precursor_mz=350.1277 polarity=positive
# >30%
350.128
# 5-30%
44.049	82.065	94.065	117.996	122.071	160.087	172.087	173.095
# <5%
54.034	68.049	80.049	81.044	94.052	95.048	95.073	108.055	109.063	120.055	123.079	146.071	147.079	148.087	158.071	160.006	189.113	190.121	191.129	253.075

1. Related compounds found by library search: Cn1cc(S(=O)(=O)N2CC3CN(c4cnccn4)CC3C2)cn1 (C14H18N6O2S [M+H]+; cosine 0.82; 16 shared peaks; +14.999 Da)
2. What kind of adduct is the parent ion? [M+H]+
3. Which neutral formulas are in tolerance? C15H19N5O3S (-1.3 ppm), C9H18F3N5O6 (-1.4 ppm), C9H22Cl2FN7O2 (+2.3 ppm), C8H22ClFN7O3P (+2.8 ppm), C10H22F2N3O6P (-2.9 ppm); 38 CHNOPSFCl formulas within 5 ppm
4. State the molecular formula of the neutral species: C15H19N5O3S
5. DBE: 9
6. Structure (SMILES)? Cc1noc(C)c1S(=O)(=O)N1CC2CN(c3cnccn3)CC2C1
7. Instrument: Orbitrap ID-X
8. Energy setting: NCE 20/45/60 merged
